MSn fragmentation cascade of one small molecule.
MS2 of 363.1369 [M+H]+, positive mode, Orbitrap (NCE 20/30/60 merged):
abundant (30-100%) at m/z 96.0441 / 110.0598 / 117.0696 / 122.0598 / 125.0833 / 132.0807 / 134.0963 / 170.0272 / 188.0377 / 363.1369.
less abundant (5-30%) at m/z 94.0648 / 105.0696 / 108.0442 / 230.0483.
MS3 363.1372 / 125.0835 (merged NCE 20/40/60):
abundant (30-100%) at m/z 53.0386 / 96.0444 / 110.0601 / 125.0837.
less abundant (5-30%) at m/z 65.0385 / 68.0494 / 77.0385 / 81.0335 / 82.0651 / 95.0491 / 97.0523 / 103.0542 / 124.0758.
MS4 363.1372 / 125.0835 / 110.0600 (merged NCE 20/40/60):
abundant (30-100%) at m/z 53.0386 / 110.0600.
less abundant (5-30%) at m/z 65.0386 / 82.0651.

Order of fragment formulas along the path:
C18H23N2O4S+, minus C11H12NO3S gives C7H11NO+, minus CH3 gives C6H8NO+
{"formula": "C18H22N2O4S", "smiles": "CC(=O)N1CC2(C1)C(C(=O)N1CCc3ccccc3C1)CCS2(=O)=O"}
